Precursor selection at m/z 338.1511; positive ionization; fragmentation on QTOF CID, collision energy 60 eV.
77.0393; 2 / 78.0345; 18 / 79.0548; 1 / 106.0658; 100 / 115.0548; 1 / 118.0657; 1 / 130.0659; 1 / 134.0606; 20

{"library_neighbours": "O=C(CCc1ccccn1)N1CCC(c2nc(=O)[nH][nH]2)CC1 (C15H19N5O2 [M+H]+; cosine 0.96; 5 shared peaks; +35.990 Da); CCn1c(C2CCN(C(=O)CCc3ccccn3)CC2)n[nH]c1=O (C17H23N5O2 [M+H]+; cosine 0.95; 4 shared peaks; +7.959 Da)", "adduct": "[M+H]+", "neutral_mass": "337.1426", "candidate_formulas": "C9H20FN9O2S (-1.9 ppm), C11H23F4N3O2S (-2.6 ppm), C19H19N3O3 (+3.5 ppm), C13H20N7O2P (+6.6 ppm), C12H24FN5OS2 (+9.5 ppm); 48 CHNOPSFCl formulas within 10 ppm", "formula": "C19H19N3O3", "fragments": "134.0606 C8H8NO+; 106.0658 C7H8N+; 78.0345 C5H4N+", "rdbe": "12", "name": "3-(1H-indol-3-yl)-2-[3-(pyridin-2-yl)propanamido]propanoic acid", "smiles": "O=C(CCc1ccccn1)NC(Cc1c[nH]c2ccccc12)C(=O)O"}
